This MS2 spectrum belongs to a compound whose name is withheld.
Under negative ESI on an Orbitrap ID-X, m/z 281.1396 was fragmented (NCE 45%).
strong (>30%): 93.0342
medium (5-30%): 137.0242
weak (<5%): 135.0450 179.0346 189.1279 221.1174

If [M-H]- is correct, the neutral compound is 281.1396 + 1.0073 = 282.1469 Da.
Within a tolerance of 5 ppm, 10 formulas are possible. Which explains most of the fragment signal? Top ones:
C15H22O5 +0.5 ppm, 100%
C13H24F2O2S +1.3 ppm, 20%
C16H18N4O -4.2 ppm, 78%
The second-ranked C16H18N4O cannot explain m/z 137.0242, whereas C15H22O5 assigns it as C7H5O3-.
C15H22O5 explains the most fragment signal, so it is taken as the formula (+0.5 ppm, 5 rings plus double bonds).
Peak-by-peak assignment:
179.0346 C9H7O4-, loss of C6H14O
137.0242 C7H5O3-, loss of C8H16O2
93.0342 C6H5O-, loss of C9H16O4
Fragments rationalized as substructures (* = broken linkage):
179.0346 *C(C)(O)c1ccc(C(=O)O)cc1O
137.0242 *c1ccc(C(=O)O)cc1O
93.0342 *c1ccc(*)c(O)c1
NP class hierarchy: Terpenoids / Sesquiterpenoids
Which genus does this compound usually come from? Penicillium
Solution: 12-Hydroxysydonic acid (C15H22O5), SMILES CC(CO)CCCC(C)(O)c1ccc(C(=O)O)cc1O.
